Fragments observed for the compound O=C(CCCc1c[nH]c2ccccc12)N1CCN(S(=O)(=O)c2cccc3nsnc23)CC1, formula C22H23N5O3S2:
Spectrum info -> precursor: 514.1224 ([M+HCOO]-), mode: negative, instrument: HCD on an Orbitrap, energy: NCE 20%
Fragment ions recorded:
# LOW
185.0703 186.0735
# MID
44.9976 64.9695 150.9959 198.9625 404.1526
# HIGH
468.1143
